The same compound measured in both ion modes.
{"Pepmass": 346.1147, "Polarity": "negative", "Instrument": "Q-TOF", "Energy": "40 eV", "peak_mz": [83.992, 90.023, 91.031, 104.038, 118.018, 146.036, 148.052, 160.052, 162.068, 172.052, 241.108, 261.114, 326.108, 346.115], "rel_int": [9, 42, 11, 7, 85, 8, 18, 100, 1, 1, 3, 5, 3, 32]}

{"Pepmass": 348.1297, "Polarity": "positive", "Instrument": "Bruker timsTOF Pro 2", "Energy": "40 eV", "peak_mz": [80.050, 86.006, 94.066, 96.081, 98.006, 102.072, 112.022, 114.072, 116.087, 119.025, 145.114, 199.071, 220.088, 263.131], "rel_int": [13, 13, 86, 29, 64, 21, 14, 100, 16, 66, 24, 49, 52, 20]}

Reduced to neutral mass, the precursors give 347.1220 from 346.1147 as [M-H]-; 347.1224 from 348.1297 as [M+H]+.
Write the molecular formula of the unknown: C16H18FN5OS. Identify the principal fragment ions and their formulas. from the [M+H]+ precursor, 220.088 C11H11FN3O+; 119.025 C6H3N2O+; 114.072 C6H9FN+; 98.006 C4H4NS+; 94.066 C6H8N+. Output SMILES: CN(CC1CC(F)CN1Cc1nccs1)C(=O)c1c[nH]c(C#N)c1.
